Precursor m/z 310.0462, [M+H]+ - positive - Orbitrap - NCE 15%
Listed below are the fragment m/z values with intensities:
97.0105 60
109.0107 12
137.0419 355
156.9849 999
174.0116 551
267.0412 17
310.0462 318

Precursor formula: C15H14ClFNOS+
Which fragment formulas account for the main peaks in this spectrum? 174.0116 C7H6ClFNO+, 156.9849 C7H3ClFO+, 137.0419 C8H9S+, 97.0105 C5H5S+
Candidate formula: C15H13ClFNOS
Proposed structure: C1(CNC(=O)c2c(F)cccc2Cl)(c2cccs2)CC1
